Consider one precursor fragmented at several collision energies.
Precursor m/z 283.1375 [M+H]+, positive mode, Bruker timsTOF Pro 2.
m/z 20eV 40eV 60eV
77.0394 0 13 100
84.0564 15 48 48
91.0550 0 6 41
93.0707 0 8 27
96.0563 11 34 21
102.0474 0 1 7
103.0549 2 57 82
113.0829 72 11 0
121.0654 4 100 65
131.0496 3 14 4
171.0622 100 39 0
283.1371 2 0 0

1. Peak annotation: 171.0622 C9H9F2O+, 131.0496 C9H7O+, 121.0654 C8H9O+, 113.0829 C4H9N4+, 84.0564 C3H6N3+
2. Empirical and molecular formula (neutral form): C13H16F2N4O
3. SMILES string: CC(NCc1ncnn1C)c1cccc(OC(F)F)c1
